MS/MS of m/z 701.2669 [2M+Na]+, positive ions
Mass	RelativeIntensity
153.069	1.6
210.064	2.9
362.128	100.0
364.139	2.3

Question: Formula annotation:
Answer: C19H18FN3O2
Question: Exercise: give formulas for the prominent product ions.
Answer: 362.128 C19H18FN3NaO2+
Question: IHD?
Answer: 12
Question: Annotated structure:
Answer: COc1ccc(C(C)NC(=O)c2ccn(-c3ccccc3)n2)cc1F
Question: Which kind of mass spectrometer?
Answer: Bruker timsTOF Pro 2
Question: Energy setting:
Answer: 60 eV
Question: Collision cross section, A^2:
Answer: 259.4
